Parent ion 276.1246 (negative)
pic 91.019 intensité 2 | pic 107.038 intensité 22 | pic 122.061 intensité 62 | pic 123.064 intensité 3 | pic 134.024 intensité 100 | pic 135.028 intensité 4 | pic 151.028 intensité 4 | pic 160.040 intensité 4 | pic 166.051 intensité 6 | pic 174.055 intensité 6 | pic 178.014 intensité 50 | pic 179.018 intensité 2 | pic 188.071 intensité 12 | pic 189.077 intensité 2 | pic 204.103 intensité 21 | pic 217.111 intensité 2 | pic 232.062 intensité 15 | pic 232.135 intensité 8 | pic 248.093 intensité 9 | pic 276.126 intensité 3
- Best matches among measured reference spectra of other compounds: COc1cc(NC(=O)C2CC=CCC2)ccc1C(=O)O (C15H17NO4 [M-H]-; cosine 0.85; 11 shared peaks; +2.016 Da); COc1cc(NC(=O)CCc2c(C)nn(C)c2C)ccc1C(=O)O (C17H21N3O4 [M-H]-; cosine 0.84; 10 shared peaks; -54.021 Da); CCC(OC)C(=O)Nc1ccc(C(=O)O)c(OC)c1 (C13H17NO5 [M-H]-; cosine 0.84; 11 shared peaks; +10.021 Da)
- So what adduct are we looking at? [M-H]-
- Possible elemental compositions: C15H19NO4 (+1.7 ppm), C12H20FNO5 (-2.4 ppm), C16H20FNS (+6.6 ppm), C6H18F3N7S (+8.0 ppm); 15 CHNOPSFCl formulas within 10 ppm
- Empirical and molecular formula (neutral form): C15H19NO4
- SMILES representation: CCC1(C(=O)Nc2ccc(C(=O)O)c(OC)c2)CCC1
- Which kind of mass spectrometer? Bruker timsTOF Pro 2
- Which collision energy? 40 eV
- Collision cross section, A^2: 169.0
